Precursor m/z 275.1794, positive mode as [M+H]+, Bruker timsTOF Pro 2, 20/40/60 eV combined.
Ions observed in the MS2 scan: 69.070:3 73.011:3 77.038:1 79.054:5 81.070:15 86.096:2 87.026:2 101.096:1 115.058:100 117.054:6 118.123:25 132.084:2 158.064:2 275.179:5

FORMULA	C13H26N2O2S
GROUPS	methoxy, urea, thioether
SMILES	COCC(NC(=O)NCC1(C)CCCS1)C(C)C
